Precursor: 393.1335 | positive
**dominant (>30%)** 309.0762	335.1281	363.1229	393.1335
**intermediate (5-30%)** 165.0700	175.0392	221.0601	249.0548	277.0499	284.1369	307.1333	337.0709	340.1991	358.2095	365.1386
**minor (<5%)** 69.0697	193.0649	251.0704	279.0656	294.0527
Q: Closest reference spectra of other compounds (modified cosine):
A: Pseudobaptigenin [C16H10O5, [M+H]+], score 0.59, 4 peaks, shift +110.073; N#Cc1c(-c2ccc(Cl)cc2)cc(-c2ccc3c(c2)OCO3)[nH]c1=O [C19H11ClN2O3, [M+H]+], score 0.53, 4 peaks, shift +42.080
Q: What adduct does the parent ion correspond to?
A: [M+H-H2O]+
Q: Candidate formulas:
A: C10H20F5N8O2P (+0.2 ppm), C23H22O7 (+0.6 ppm), C21H24F2O4S (+1.1 ppm); 97 CHNOPSFCl formulas within 5 ppm
Q: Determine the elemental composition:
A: C23H22O7
Q: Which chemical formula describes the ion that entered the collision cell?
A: C23H21O6+
Q: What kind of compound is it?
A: Isoflavonoids / Rotenoids
Q: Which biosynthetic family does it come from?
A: Shikimates and Phenylpropanoids > Isoflavonoids > Rotenoids
Q: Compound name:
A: Usararotenoid C
Q: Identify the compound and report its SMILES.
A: COc1ccc2c(c1CC=C(C)C)OC1COc3cc4c(cc3C1(O)C2=O)OCO4
Q: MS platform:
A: Orbitrap ID-X, MSn scans merged into one pseudo-MS2
Q: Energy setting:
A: merged NCE 20/30/40/60
